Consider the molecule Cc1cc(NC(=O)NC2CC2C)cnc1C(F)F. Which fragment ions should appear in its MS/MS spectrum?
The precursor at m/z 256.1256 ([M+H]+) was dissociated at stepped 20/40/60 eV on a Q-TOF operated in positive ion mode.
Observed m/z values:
large, > 30 %: 139.0670 / 165.0463 / 185.0526 | medium, 5–30 %: 117.0450 / 119.0242 / 145.0398 / 159.0732 / 256.1260 | small, ≤ 5 %: 72.0808 / 83.0291 / 90.0340 / 91.0294 / 92.0497 / 95.0293 / 102.0342 / 110.0404 / 112.0560 / 119.0606 / 122.0403
CCS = 158.5
